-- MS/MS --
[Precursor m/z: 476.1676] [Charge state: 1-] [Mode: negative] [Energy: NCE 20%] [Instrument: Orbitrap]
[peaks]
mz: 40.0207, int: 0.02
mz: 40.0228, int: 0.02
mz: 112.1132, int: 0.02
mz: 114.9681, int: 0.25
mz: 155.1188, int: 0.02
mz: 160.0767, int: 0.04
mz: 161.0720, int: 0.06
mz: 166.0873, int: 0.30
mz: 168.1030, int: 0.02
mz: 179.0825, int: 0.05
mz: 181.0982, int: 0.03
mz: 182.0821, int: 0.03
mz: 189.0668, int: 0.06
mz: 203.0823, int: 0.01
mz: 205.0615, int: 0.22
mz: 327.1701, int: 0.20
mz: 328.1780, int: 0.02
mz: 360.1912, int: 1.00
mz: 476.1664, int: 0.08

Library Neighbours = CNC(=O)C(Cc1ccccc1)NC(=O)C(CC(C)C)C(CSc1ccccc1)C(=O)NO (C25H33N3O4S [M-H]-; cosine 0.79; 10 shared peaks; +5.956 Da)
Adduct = [M-H]-
Formula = C23H31N3O4S2
Precursor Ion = C23H30N3O4S2-
Fragments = 360.1912 C19H26N3O4-; 166.0873 C9H12NO2-; 114.9681 C4H3S2-
Rdbe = 10
Class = Amino acids, peptides, and analogues
Name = batimastat
Smiles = CNC(=O)C(Cc1ccccc1)NC(=O)C(CC(C)C)C(CSc1cccs1)C(=O)NO
